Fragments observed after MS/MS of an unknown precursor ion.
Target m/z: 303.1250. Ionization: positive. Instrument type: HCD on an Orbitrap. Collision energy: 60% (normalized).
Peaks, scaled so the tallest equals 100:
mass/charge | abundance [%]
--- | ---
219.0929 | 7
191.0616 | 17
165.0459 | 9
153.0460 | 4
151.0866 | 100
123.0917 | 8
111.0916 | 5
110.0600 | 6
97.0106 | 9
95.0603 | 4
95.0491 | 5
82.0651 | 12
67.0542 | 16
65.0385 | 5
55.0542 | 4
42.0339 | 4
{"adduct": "[M+H]+", "precursor_ion": "C15H16FN4O2+", "fragments": "191.0616 C10H8FN2O+; 165.0459 C8H6FN2O+; 151.0866 C8H11N2O+; 82.0651 C5H8N+; 67.0542 C5H7+", "formula": "C15H15FN4O2", "groups": "aniline nitrogen, benzene ring, piperidine, aryl fluoride", "smiles": "Cc1nnc(C2CCCN(c3nc4ccc(F)cc4o3)C2)o1"}
